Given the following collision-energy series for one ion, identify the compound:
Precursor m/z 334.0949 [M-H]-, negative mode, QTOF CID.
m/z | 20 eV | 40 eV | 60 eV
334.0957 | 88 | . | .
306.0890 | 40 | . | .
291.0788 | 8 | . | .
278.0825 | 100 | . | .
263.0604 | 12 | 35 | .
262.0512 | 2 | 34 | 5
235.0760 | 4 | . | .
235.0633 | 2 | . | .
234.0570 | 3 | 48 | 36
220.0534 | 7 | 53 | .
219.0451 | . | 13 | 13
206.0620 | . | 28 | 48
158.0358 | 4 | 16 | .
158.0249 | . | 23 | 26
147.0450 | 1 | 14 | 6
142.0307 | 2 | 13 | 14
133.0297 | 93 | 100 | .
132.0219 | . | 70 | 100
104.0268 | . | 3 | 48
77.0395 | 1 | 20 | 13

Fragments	234.0570 C15H8NO2-; 219.0451 C15H7O2-; 206.0620 C14H8NO-; 158.0249 C9H4NO2-; 147.0450 C9H7O2-; 142.0307 C9H4NO-; 133.0297 C8H5O2-; 77.0395 C6H5-
Formula	C17H13N5O3
Smiles	COc1cccc2cc(C(=O)Nc3cccc(-c4nnn[nH]4)c3)oc12
Name	7-methoxy-N-[3-(1H-1,2,3,4-tetrazol-5-yl)phenyl]-1-benzofuran-2-carboxamide
